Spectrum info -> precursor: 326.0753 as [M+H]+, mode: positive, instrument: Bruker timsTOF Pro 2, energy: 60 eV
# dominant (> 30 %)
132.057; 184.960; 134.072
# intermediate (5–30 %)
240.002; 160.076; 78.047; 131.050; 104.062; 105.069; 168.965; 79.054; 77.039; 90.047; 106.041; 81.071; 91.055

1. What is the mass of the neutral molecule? 325.0677
2. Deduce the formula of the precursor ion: C15H21BrNO2+
3. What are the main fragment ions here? 240.002 C10H11BrNO+, 184.960 C7H6BrO+, 160.076 C10H10NO+, 134.072 C9H10O+, 132.057 C9H8O+, 131.050 C9H7O+, 104.062 C8H8+, 78.047 C6H6+
4. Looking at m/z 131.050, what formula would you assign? C9H7O+
5. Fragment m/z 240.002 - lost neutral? C5H10O
6. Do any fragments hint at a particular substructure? 77.039 = phenyl
7. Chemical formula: C15H20BrNO2
8. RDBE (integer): 6
9. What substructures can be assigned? alcohol; tertiary amine; benzene ring; aryl bromide
10. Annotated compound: 1-[2-(7-bromo-2,3,4,5-tetrahydro-1,4-benzoxazepin-4-yl)ethyl]cyclobutan-1-ol
11. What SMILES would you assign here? OC1(CCN2CCOc3ccc(Br)cc3C2)CCC1
